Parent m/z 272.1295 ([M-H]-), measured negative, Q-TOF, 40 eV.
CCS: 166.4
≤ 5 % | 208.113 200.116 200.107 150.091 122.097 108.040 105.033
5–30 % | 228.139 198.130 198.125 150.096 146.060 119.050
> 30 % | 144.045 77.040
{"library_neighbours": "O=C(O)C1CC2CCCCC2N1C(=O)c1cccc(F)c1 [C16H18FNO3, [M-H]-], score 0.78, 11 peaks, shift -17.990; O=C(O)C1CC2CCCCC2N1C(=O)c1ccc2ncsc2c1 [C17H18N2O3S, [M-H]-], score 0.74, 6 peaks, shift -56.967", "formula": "C16H19NO3", "fragments": "146.060 C9H8NO-; 144.045 C9H6NO-; 77.040 C6H5-", "smiles": "O=C(O)C1CC2CCCCC2N1C(=O)c1ccccc1"}
